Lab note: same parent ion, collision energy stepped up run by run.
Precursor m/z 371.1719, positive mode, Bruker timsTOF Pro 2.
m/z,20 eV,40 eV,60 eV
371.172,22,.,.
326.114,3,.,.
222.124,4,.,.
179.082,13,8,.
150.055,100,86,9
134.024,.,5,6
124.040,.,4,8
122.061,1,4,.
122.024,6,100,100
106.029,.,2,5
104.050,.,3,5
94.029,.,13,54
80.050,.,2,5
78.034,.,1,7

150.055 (C8H8NO2+) dominates at low energy and 122.024 (C6H4NO2+) at high energy.
- What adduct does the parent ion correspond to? [M+H]+
- Major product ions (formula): 179.082 C9H11N2O2+, 150.055 C8H8NO2+, 122.024 C6H4NO2+, 94.029 C5H4NO+
- Formula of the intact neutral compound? C19H22N4O4
- Give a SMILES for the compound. CN(C)C(=O)c1ncoc1C1C2CC1N(C(=O)c1cccnc1OCC)C2
